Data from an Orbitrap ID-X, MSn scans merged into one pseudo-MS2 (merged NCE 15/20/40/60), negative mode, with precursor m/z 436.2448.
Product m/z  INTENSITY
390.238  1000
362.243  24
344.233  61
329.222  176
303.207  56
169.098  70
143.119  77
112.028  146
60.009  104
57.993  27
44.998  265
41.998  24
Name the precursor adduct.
[M+HCOO]-
Give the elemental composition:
C21H33N3O4
Assign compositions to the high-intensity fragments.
390.238 C21H32N3O4-; 344.233 C20H30N3O2-; 329.222 C20H29N2O2-; 169.098 C8H13N2O2-; 143.119 C7H15N2O-; 112.028 C4H4N2O2-; 60.009 CH2NO2-; 44.998 CHO2-
Index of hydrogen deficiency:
7
Compound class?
Peptidomimetics / Hybrid peptides
Inferred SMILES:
CNC(=O)C(NC(=O)C(CCCc1ccccc1)C(C)N(O)C=O)C(C)(C)C
